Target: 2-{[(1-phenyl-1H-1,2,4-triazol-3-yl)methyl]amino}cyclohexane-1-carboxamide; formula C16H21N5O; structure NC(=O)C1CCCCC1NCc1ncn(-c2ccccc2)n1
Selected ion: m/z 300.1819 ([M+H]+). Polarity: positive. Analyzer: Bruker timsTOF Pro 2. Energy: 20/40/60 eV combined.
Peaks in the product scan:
strong (>30%): 103.055 109.065 [C7H9O+] 158.072 [C9H8N3+] 283.156 [C16H19N4O+] 300.182 [C16H22N5O+]
medium (5-30%): 77.039 [C6H5+] 79.055 [C6H7+] 81.070 [C6H9+] 131.061 175.098 [C9H11N4+] 265.146 [C16H17N4+] 282.172 [C16H20N5+]
weak (<5%): 173.082 [C9H9N4+]
